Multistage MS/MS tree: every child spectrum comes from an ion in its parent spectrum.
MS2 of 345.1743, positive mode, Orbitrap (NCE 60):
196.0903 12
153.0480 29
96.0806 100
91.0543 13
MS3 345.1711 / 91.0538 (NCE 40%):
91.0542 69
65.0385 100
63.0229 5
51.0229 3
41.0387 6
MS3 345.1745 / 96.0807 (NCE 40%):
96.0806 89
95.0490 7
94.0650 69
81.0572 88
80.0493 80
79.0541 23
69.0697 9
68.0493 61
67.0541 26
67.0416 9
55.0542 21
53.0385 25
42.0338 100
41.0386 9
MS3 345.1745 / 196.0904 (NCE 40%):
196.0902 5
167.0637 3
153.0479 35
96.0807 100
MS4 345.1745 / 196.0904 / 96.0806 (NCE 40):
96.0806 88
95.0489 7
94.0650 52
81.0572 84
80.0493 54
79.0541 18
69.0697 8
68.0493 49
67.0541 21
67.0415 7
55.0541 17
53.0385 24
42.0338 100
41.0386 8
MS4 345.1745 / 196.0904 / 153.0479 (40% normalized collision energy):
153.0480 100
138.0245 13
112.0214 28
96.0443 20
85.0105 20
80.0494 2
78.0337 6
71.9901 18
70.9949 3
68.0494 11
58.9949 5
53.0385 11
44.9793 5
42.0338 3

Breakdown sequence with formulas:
C18H25N4OS+, minus C11H18N4OS gives C7H7+
C18H25N4OS+, minus C12H15N3OS gives C6H10N+
C18H25N4OS+, minus C9H11NO gives C9H14N3S+, minus C3H4N2S gives C6H10N+
C18H25N4OS+, minus C9H11NO gives C9H14N3S+, minus C2H5N gives C7H9N2S+
adduct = [M+H]+
formula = C18H24N4OS
smiles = Cc1nnc(C2CCN(CC(=O)Nc3ccc(C)c(C)c3)CC2)s1
